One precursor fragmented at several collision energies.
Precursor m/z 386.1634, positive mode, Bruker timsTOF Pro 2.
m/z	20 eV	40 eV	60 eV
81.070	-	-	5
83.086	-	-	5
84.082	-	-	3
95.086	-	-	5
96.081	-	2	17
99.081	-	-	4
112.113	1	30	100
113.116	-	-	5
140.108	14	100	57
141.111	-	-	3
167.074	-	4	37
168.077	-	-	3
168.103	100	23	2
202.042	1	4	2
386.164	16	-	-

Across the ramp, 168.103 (C9H14NO2+) is the base peak at the low end and 112.113 (C7H14N+) at the high end.
- Adduct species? [M+H]+
- Fragment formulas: 168.103 C9H14NO2+, 167.074 C12H9N+, 140.108 C8H14NO+, 112.113 C7H14N+, 96.081 C6H10N+
- Suggest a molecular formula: C21H24ClN3O2
- Enter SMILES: O=C(CN1CCCCCCC1=O)NC(c1cccc(Cl)c1)c1ccccn1
